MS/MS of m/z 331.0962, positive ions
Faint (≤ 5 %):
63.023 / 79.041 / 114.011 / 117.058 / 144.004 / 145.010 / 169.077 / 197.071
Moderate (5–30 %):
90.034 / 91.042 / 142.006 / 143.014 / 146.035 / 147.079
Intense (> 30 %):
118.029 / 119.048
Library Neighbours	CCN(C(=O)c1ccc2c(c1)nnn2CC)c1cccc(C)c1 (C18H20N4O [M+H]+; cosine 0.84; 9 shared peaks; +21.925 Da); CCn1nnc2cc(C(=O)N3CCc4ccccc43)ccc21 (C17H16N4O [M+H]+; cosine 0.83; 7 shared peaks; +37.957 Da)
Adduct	[M+H]+
Neutral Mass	330.0884
Candidate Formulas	C16H15ClN4O2 (+1.7 ppm), C14H20ClN2O3P (-3.3 ppm), C9H9F3N10O (-7.2 ppm); 83 CHNOPSFCl formulas within 10 ppm
Formula	C16H15ClN4O2
Fragments	146.035 C7H4N3O+, 118.029 C7H4NO+, 90.034 C6H4N+
Smiles	CCn1nnc2cc(C(=O)Nc3ccc(OC)c(Cl)c3)ccc21
Name	N-(3-chloro-4-methoxyphenyl)-1-ethyl-1H-1,2,3-benzotriazole-5-carboxamide
Instrument	Bruker timsTOF Pro 2
Collision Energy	60 eV
Ccs	183.3
